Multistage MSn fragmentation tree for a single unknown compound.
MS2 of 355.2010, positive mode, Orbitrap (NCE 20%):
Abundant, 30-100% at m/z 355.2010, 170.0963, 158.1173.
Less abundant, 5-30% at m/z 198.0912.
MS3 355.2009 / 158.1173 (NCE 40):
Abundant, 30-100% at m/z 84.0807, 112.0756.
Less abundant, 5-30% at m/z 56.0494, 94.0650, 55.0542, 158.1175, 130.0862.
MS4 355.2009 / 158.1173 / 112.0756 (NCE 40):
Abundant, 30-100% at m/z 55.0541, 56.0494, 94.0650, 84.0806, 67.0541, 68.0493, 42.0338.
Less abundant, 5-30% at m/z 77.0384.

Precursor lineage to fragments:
C21H27N2O3+, minus C13H11NO gives C8H16NO2+, minus C2H6O gives C6H10NO+
Ionized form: [M+H]+. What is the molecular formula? C21H26N2O3. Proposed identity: ETHYL 1-{2-[1-(4-METHYLPHENYL)-1H-PYRROL-2-YL]ACETYL}PIPERIDINE-4-CARBOXYLATE. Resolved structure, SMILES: CCOC(=O)C1CCN(C(=O)Cc2cccn2-c2ccc(C)cc2)CC1.
